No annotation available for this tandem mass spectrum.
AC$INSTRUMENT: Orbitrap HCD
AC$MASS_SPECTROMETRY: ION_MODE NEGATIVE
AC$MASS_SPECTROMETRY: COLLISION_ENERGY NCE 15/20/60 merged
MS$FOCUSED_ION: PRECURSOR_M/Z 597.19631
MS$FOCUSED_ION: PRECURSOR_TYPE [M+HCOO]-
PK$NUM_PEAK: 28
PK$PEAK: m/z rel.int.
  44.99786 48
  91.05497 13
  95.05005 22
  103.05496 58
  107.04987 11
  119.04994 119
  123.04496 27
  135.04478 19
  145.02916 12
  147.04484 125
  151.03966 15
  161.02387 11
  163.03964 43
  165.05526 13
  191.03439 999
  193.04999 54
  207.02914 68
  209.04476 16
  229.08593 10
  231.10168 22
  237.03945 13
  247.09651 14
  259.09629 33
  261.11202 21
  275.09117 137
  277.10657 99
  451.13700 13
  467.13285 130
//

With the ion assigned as [M+HCOO]-, the free molecule has mass 597.19631 - 44.9982 = 552.1981.
Even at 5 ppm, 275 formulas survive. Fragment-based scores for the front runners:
C31H33FO6S -0.1 ppm, 100%
C27H24N10O4 -0.2 ppm, 100%
C23H29FN6O9 +0.2 ppm, 100%
C30H32O10 -2.6 ppm, 100%
Tied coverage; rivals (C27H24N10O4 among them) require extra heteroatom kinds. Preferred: C30H32O10, -2.6 ppm, RDBE 15.
Top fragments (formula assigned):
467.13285 C25H23O9-, loss of C6H10O3
275.09117 C15H15O5-, loss of C16H18O7
191.03439 C10H7O4-, loss of C21H26O8
147.04484 C9H7O2-, loss of C22H26O10
119.04994 C8H7O-, loss of C23H26O11
Everything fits CC(C)=CC(O)C12OC1C(=O)C1=C(C2=O)C2OC(C)C1C1C(C)OC=C3C(=O)C4(C(O)C=C(C)C)OC4C(=O)C321, a C30H32O10 molecule.
Isomers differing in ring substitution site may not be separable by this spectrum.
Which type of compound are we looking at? Organoheterocyclic compounds > Naphthopyrans > Naphthopyranones
